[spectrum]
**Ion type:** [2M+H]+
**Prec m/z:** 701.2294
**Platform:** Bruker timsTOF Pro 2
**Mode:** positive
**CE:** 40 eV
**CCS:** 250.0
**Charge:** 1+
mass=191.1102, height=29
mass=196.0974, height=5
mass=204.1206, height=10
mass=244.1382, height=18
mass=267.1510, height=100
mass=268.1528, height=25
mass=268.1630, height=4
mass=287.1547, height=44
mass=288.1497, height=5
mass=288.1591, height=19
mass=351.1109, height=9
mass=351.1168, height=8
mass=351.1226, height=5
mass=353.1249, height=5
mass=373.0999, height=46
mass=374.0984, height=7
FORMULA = C17H19FN2O3S
SMILES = Fc1cccc2c1N(S(=O)(=O)Cc1cc(C)on1)CC21CCCC1
